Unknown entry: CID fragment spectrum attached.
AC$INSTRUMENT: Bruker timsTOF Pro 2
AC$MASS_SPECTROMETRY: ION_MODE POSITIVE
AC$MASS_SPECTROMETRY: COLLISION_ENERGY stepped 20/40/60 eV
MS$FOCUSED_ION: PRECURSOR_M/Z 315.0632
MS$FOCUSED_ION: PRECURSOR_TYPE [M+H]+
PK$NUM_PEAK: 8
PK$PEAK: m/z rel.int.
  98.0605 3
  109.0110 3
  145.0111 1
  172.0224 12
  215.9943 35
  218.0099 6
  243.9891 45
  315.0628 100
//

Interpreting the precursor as [M+H]+ gives M = 315.0632 - 1.0073, i.e. 314.0559 Da.
Taking C16H14N2OS2 from the 84 candidates at 10 ppm (+3.7 ppm error, RDBE 11).
Interpretation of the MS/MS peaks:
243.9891 C12H6NOS2+, loss of pyrrolidine (C4H9N)
218.0099 C11H8NS2+, loss of C5H7NO
215.9943 C11H6NS2+, loss of C5H9NO
98.0605 C5H8NO+, loss of C11H7NS2
Structural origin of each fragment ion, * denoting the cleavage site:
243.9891 *C(=O)c1ccc(-c2nc3ccccc3s2)s1
218.0099 *c1ccc(-c2nc3ccccc3s2)s1
215.9943 *c1ccc(-c2nc3ccccc3s2)s1
98.0605 *C(=O)N1CCCC1
In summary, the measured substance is c1(C(=O)N2CCCC2)ccc(-c2nc3ccccc3s2)s1, of composition C16H14N2OS2.
